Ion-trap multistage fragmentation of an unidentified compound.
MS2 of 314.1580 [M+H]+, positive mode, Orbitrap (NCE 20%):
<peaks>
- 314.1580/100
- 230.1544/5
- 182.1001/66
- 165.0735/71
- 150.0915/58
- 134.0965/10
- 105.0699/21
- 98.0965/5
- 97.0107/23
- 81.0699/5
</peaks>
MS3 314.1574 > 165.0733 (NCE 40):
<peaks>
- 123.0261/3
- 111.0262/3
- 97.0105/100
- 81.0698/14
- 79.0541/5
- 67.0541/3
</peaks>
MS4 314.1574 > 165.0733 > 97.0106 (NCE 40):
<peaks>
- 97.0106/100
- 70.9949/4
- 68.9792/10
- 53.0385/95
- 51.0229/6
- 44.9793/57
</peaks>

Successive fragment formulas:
C19H24NOS+ -(C9H11NO)-> C10H13S+ -(C5H8)-> C5H5S+
- Based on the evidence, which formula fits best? C19H23NOS
- What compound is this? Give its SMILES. Cc1cccc(CC(=O)NCC2(c3ccsc3)CCCC2)c1
